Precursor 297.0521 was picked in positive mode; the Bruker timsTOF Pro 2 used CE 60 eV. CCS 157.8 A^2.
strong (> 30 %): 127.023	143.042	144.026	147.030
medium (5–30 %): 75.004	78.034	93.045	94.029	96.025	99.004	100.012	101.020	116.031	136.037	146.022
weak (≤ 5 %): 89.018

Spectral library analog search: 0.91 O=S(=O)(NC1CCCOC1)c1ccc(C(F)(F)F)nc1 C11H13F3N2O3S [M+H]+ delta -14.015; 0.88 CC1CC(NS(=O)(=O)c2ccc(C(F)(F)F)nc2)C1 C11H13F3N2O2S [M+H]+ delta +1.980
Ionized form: [M+H]+
Identify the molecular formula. C10H11F3N2O3S
What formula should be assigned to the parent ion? C10H12F3N2O3S+
Calculate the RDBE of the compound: 5
Annotation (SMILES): O=S(=O)(NC1CCOC1)c1ccc(C(F)(F)F)nc1
Compound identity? N-(oxolan-3-yl)-6-(trifluoromethyl)pyridine-3-sulfonamide
